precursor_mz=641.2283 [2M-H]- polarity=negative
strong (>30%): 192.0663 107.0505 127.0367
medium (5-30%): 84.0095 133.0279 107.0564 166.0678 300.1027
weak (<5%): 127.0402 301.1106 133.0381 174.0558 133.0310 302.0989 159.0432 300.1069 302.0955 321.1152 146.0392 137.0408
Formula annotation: C17H17F2NO3
Connectivity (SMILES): O=C(Cc1cccc(O)c1)NCC(O)Cc1ccc(F)cc1F
Which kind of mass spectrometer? Bruker timsTOF Pro 2
Which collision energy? 60 eV
CCS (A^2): 236.7
